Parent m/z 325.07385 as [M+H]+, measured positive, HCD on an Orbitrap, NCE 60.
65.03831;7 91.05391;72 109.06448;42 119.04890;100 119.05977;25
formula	C18H13ClN2O2
smiles	Cc1ccc(C(=O)Oc2cc(Cl)nnc2-c2ccccc2)cc1
